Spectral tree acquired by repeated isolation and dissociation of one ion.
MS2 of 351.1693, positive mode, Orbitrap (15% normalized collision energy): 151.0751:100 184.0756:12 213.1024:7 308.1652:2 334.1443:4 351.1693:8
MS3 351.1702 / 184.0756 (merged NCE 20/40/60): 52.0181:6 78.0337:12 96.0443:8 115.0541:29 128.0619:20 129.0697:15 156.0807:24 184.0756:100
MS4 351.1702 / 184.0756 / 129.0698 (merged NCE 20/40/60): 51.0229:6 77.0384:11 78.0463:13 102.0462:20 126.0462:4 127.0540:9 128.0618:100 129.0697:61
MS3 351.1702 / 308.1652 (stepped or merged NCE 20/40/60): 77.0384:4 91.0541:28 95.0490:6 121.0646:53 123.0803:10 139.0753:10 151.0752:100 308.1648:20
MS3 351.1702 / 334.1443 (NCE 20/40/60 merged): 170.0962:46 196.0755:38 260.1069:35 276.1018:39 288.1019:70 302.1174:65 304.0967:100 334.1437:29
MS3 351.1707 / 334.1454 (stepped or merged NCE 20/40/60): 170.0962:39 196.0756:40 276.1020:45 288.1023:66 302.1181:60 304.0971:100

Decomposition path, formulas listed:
C21H23N2O3+, minus C9H13NO2 gives C12H10NO+, minus C2HNO gives C10H9+
C21H23N2O3+, minus CHNO gives C20H22NO2+
C21H23N2O3+, minus H3N gives C21H20NO3+
C21H23N2O3+, minus H3N gives C21H20NO3+
- Ion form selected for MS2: [M+H]+
- Composition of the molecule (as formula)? C21H22N2O3
- Resolved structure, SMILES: COc1ccc(OC)c(CNC(=O)c2cc(-c3ccccc3)cn2C)c1
- Molecule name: N-[(2,5-DIMETHOXYPHENYL)METHYL]-1-METHYL-4-PHENYL-1H-PYRROLE-2-CARBOXAMIDE
